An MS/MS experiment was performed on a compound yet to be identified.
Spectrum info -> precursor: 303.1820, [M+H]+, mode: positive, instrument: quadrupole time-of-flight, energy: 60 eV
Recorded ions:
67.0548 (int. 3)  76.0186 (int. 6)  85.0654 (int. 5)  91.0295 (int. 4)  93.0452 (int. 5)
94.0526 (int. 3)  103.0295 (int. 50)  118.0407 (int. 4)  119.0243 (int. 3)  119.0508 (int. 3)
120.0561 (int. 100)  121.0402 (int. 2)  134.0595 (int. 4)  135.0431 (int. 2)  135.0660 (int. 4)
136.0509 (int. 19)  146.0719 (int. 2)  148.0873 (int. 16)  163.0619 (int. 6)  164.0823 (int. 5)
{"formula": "C16H22N4O2", "groups": "aniline nitrogen; pyridine", "smiles": "CCNc1ccc(-c2noc(C3(OCC)CCCC3)n2)cn1"}
